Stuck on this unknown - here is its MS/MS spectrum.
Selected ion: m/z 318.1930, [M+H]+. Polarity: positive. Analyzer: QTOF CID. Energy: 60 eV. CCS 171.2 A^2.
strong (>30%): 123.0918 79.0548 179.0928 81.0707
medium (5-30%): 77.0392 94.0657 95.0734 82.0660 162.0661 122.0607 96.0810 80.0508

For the [M+H]+ case the neutral comes to 318.1930 - 1.0073 = 317.1857 Da.
15 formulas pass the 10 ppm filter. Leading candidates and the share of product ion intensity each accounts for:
C16H23N5O2 +1.7 ppm, 100%
C14H28N3O3P -3.5 ppm, 97%
C11H24ClN9 +4.4 ppm, 81%
C14H22F3N5 +9.4 ppm, 97%
C11H21F2N9 -9.7 ppm, 97%
Looks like C16H23N5O2 is the answer: fragments fit, +1.7 ppm, RDBE 8.
Explaining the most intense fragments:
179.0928 C8H11N4O+, loss of C8H13NO
95.0734 C6H9N+, loss of C10H15N4O2
94.0657 C6H8N+, loss of C10H16N4O2
82.0660 C5H8N+, loss of C11H16N4O2
81.0707 C6H9+, loss of C10H15N5O2
79.0548 C6H7+, loss of C10H17N5O2
77.0392 C6H5+, loss of C10H19N5O2
Matched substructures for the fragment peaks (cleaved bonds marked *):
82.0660 *C1CCN(*)CC1
81.0707 *C1CC1C1CC1
79.0548 *C1CC1C1CC1
Formula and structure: C16H23N5O2; C1CC1C1CC1C(=O)N1CCC(c2n[nH]c(C(=O)NC)n2)CC1
